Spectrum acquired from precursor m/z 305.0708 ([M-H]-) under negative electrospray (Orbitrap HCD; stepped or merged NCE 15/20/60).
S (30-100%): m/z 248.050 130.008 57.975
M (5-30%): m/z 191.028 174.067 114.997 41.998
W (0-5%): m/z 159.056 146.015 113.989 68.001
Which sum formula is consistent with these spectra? C13H14N4O3S. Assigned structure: CNC(=O)NC(=O)CSc1nnc(Cc2ccccc2)o1.
